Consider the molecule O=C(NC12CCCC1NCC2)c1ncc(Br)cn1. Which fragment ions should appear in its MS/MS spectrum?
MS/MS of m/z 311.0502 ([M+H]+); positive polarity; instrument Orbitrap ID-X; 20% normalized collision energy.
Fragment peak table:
110.096=17.4 <C7H12N+>
201.961=6.1 <C5H5BrN3O+>
294.024=7.0 <C12H13BrN3O+>
311.050=100.0 <C12H16BrN4O+>
